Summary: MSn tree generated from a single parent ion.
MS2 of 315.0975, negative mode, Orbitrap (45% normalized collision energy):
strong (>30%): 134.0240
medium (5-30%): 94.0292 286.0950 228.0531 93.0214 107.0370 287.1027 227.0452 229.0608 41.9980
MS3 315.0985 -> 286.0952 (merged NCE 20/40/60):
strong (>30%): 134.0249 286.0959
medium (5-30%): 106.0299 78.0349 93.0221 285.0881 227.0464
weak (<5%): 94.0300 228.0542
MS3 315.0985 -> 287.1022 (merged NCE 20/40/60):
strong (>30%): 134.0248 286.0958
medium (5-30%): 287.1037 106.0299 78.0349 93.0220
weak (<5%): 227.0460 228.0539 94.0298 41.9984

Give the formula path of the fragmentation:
C16H15N2O5- -(CHO)-> C15H14N2O4-
C16H15N2O5- -(CO)-> C15H15N2O4-
1. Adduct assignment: [M-H]-
2. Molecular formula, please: C16H16N2O5
3. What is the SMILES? COCCOc1cc(C(=O)Nc2ccc3c(c2)OCO3)ccn1
